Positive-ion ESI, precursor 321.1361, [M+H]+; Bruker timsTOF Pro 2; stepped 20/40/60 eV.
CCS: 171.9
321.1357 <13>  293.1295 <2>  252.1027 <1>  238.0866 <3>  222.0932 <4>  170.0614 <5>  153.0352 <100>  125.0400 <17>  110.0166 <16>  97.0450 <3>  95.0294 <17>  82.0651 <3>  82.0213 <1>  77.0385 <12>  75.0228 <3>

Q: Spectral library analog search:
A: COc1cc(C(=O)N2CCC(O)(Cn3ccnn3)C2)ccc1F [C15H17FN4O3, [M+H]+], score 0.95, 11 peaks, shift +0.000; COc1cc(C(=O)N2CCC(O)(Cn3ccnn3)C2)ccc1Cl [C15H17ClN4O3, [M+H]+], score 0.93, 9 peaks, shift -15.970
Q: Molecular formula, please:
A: C15H17FN4O3
Q: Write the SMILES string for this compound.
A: COc1cccc(C(=O)N2CCC(O)(Cn3ccnn3)C2)c1F
